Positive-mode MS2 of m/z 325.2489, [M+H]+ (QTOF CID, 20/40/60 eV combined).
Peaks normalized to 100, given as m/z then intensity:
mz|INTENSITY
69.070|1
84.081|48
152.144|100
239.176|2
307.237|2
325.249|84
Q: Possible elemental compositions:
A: C18H32N2O3 (+1.0 ppm), C13H33ClN6O (+3.7 ppm), C11H29FN8O2 (+5.8 ppm), C16H29FN6 (-6.6 ppm); 12 CHNOPSFCl formulas within 10 ppm
Q: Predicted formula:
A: C18H32N2O3
Q: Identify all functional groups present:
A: amide, alcohol, tertiary amine, piperidine
Q: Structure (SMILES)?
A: O=C(NCCC1(O)CCOCC1)C1CCCCN1C1CCCC1
Q: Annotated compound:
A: 1-cyclopentyl-N-[2-(4-hydroxyoxan-4-yl)ethyl]piperidine-2-carboxamide
